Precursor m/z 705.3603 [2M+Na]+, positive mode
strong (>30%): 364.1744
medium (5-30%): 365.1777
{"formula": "C18H23N5O2", "fragments": "364.1744 C18H23N5NaO2+", "instrument": "Bruker timsTOF Pro 2", "collision_energy": "20 eV", "ccs": "269.5"}
